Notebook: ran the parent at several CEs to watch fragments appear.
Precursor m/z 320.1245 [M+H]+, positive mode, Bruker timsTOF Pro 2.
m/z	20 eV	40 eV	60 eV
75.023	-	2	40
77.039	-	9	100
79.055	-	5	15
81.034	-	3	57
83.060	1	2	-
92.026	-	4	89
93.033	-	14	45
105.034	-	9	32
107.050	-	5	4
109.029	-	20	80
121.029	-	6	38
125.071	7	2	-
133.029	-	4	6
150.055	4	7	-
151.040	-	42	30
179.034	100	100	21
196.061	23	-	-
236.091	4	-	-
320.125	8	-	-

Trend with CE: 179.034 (C9H7O4+) dominant early, 77.039 (C6H5+) dominant late.
Q: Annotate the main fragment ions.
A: 196.061 C9H10NO4+; 179.034 C9H7O4+; 151.040 C8H7O3+; 121.029 C7H5O2+; 105.034 C7H5O+; 93.033 C6H5O+; 79.055 C6H7+; 77.039 C6H5+
Q: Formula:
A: C15H17N3O5
Q: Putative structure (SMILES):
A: Cc1nc(C(C)(C)NC(=O)c2cccc(OCC(=O)O)c2)no1
